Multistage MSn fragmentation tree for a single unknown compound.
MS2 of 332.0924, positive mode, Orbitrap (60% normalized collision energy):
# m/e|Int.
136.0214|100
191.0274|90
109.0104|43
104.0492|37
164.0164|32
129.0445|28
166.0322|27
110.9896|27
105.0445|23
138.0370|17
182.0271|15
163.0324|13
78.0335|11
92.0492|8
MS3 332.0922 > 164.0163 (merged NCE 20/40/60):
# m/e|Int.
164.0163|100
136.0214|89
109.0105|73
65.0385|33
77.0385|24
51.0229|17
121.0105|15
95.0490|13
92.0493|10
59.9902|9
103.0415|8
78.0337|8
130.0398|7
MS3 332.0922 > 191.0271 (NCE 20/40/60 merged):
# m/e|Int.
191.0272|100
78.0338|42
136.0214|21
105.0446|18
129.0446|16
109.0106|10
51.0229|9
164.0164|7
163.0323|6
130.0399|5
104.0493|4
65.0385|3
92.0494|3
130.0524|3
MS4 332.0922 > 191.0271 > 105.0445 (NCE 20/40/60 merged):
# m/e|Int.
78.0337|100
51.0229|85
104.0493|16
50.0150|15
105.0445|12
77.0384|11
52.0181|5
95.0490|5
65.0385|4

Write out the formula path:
C13H14N7O2S+ -(C5H8N6O)-> C8H6NOS+
1. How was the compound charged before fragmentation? [M+H]+
2. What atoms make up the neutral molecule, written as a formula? C13H13N7O2S
3. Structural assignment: C(NC(=O)c1c(-n2cnnn2)sc2c1CCC2)c1nc(C)no1
